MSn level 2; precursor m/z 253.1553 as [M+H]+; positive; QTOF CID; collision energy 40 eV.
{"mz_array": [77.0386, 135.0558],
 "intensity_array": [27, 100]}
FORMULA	C13H20N2O3
FRAGMENTS	135.0558 C7H7N2O+
RDBE	5
SMILES	CC(C)(C)n1nc(C(=O)OCCO)cc1C1CC1
